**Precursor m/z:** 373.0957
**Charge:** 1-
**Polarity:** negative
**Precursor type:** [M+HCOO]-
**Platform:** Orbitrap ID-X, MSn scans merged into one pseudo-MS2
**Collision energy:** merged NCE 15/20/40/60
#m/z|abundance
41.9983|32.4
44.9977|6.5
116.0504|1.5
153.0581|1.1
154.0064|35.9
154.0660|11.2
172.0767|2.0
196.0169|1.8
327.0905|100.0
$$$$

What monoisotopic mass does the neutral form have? 328.0979. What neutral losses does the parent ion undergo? CH2O2 (formic acid from the adduct) to 327.0905. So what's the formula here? C18H17ClN2O2. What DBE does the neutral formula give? 11. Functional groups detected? amide; alcohol; benzene ring; indole; aryl chloride. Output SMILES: O=C(NC(CO)Cc1c[nH]c2ccccc12)c1ccc(Cl)cc1.
